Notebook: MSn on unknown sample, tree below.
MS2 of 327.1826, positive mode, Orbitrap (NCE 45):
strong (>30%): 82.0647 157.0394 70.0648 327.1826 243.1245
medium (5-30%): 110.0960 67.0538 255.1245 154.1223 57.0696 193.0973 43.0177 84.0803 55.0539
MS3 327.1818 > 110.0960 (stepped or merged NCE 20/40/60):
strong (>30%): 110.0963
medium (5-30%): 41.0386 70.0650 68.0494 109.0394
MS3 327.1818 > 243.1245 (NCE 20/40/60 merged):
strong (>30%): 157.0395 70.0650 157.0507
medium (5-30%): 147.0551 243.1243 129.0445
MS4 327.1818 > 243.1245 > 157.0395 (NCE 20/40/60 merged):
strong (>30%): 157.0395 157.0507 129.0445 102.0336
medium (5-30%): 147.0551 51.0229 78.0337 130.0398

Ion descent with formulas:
C18H23N4O2+ -(C11H11N3O2)-> C7H12N+
C18H23N4O2+ -(C5H8O)-> C13H15N4O+ -(C4H10N2)-> C9H5N2O+
1. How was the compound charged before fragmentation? [M+H]+
2. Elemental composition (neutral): C18H22N4O2
3. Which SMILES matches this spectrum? c1cc2nccnc2cc1C(=O)NC1CCN(C2CCOCC2)C1
